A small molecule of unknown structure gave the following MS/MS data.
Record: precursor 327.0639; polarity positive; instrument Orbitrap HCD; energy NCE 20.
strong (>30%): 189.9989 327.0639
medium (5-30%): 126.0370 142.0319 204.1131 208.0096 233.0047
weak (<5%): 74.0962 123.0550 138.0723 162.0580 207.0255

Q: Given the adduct [M+H]+, what is the neutral mass? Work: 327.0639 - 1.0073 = 326.0566 Da.
Elemental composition C11H16F2N2O3S2 (-1.3 ppm, RDBE 4), picked from 54 formulas within 5 ppm.
Taking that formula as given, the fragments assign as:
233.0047 C7H9N2O3S2+, loss of C4H8F2
207.0255 C6H11N2O2S2+, loss of C5H6F2O
189.9989 C6H8NO2S2+, loss of C5H9F2NO
138.0723 C5H10F2NO+, loss of C6H7NO2S2
126.0370 C6H8NS+, loss of C5H9F2NO3S
We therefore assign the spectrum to Cc1ncsc1CCS(=O)(=O)NC(=O)C(C)C(C)(F)F, a compound of formula C11H16F2N2O3S2.
